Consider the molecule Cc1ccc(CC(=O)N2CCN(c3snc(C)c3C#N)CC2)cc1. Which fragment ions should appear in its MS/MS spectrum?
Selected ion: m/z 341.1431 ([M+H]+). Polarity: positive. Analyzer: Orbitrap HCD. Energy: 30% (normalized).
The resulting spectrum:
85.076 | 14 C4H9N2+ / 105.070 | 100 C8H9+ / 125.017 | 3 C5H5N2S+ / 165.048 | 4 C8H9N2S+ / 192.059 | 3 C9H10N3S+
202.123 | 4 C13H16NO+ / 209.086 | 100 C9H13N4S+ / 341.144 | 3 C18H21N4OS+
